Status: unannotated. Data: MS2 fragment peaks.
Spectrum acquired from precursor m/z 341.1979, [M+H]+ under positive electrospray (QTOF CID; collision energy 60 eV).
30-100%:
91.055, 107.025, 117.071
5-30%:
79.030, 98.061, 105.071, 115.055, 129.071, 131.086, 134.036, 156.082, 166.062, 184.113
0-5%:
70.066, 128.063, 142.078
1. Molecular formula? C19H24N4O2
2. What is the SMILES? COCc1cc(NC(=O)N2CCCC2CCc2ccccc2)ncn1
